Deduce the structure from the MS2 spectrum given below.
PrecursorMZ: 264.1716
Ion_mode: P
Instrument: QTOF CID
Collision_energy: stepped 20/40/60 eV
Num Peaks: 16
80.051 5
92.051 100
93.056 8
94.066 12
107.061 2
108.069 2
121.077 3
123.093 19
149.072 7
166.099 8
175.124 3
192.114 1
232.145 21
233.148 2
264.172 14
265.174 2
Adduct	[M+H]+
Formula	C14H21N3O2
Smiles	COCC1CCC1NC(=O)N(C)Cc1cccnc1
Name	3-[(1R,2S)-2-(methoxymethyl)cyclobutyl]-1-methyl-1-[(pyridin-3-yl)methyl]urea
